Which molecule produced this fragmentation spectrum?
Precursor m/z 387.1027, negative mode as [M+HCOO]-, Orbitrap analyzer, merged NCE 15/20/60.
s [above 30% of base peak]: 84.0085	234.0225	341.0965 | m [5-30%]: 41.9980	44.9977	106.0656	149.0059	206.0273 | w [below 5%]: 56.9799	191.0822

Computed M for [M+HCOO]-: 387.1027 - 44.9982 = 342.1045
Elemental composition C18H18N2O3S (+2.0 ppm, RDBE 11), picked from 43 formulas within 5 ppm.
Reading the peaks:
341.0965 C18H17N2O3S-, loss of formic acid from the adduct (CH2O2)
234.0225 C11H8NO3S-, loss of C8H11NO2
206.0273 C10H8NO2S-, loss of C9H11NO3
149.0059 C8H5OS-, loss of C11H14N2O4
106.0656 C7H8N-, loss of C12H11NO5S
84.0085 C3H2NO2-, loss of C16H17NO3S
41.9980 CNO-, loss of C18H19NO4S; cyanate
Which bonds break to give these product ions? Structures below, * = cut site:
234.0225 *C(=O)NCC(O)c1ccc(-c2ccco2)s1
206.0273 *NCC(O)c1ccc(-c2ccco2)s1
149.0059 *c1ccc(-c2ccco2)s1
106.0656 *Nc1ccccc1C
What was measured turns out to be Cc1ccccc1NC(=O)NCC(O)c1ccc(-c2ccco2)s1, i.e. C18H18N2O3S.
